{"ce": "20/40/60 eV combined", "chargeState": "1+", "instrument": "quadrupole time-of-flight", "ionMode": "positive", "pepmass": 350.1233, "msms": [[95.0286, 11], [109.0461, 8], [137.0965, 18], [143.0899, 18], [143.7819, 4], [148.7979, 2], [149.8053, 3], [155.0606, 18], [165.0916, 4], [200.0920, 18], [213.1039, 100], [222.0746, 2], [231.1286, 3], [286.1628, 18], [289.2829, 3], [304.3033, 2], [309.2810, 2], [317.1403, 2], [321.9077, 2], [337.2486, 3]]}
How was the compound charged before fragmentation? [M+H]+
Possible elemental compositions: C18H20FNO3S (+3.5 ppm), C11H24ClNO9 (+5.9 ppm), C12H21FN5O2PS (+6.5 ppm); 77 CHNOPSFCl formulas within 10 ppm
Formula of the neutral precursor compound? C18H20FNO3S
Assigned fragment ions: 200.0920 C10H15FNS+, 137.0965 C9H13O+, 109.0461 C7H6F+, 95.0286 C6H4F+
Resolved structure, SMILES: COc1ccc(C2CCCN2S(=O)(=O)Cc2ccc(F)cc2)cc1
